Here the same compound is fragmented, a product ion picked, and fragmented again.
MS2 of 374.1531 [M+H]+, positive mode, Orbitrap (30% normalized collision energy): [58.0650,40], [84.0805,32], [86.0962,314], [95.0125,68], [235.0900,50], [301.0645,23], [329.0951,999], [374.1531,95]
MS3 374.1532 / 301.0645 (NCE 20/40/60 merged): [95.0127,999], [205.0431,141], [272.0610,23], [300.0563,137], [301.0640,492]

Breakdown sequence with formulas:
C19H24N3O3S+, minus C4H11N gives C15H13N2O3S+
Elemental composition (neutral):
C19H23N3O3S
Structure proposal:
CCOc1cccc2sc(N(CCCN(C)C)C(=O)c3ccco3)nc12
